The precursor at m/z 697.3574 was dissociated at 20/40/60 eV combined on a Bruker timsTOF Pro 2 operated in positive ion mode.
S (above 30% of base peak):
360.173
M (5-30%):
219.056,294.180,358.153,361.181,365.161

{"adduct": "[2M+Na]+", "formula": "C17H27N3O2S", "smiles": "CCc1nc(CCNC(=O)NC2CCCC3OCCC23)sc1C"}
